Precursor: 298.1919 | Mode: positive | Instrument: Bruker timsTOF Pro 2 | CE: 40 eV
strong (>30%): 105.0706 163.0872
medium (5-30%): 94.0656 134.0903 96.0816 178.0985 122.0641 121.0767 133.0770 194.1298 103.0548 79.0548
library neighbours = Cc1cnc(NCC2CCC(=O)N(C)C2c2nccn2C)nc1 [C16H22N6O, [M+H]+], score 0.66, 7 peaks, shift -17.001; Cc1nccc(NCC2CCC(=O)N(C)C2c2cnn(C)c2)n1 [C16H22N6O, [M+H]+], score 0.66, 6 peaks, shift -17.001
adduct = [M+H]+
neutral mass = 297.1841
candidate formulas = C18H23N3O (+1.7 ppm), C15H24FN3O2 (-2.1 ppm), C16H28NO2P (-3.8 ppm), C11H20FN9 (+6.9 ppm); 16 CHNOPSFCl formulas within 10 ppm
formula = C18H23N3O
fragments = 178.0985 C9H12N3O+, 163.0872 C9H11N2O+, 133.0770 C8H9N2+, 121.0767 C7H9N2+, 105.0706 C8H9+
rdbe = 9
groups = amide, benzene ring, pyrimidine
smiles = Cc1ncc(C(=O)N(C)C(C)c2ccccc2)c(C(C)C)n1
